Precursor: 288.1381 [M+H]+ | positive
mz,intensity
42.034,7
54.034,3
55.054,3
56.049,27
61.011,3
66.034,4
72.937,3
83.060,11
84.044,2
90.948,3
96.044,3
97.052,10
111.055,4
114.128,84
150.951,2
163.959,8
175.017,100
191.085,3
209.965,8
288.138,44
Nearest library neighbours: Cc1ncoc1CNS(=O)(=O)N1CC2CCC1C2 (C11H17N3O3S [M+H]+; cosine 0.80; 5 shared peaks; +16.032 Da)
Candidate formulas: C12H18F5NO (-0.1 ppm), C12H21N3O3S (+1.6 ppm), C15H17F4N (+3.9 ppm); 14 CHNOPSFCl formulas within 5 ppm
What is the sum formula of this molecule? C12H21N3O3S
Give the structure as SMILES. C1CC(CC)CCN1S(=O)(=O)NCc1ocnc1C
What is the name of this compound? 4-ethyl-N-[(4-methyl-1,3-oxazol-5-yl)methyl]piperidine-1-sulfonamide
Instrument: Orbitrap ID-X
CE: merged NCE 20/30/60
